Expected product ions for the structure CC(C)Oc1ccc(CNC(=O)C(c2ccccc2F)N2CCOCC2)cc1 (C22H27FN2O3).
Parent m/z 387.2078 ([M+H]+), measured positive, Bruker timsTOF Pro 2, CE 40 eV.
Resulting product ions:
strong (>30%): 194.098 107.049
weak (<5%): 201.072 149.097 77.039
